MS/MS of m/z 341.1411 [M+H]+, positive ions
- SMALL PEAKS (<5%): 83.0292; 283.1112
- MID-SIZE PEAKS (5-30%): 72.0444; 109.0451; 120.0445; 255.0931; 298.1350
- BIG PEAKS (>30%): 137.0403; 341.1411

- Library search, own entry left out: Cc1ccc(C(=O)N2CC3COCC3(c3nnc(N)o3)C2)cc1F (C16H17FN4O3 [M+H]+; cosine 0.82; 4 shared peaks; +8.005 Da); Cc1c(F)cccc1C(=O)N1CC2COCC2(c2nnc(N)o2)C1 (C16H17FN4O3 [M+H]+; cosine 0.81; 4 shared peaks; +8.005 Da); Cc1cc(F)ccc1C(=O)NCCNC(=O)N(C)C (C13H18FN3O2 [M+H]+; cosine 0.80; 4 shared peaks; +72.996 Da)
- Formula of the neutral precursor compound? C18H17FN4O2
- Which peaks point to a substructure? 109.0451 = fluorobenzyl
- Compound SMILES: Cc1ccc(C(=O)Nc2ccc(-c3nnc(N(C)C)o3)cc2)cc1F
- Instrument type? Bruker timsTOF Pro 2
- Collision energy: 20/40/60 eV combined
- Collision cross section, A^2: 191.0
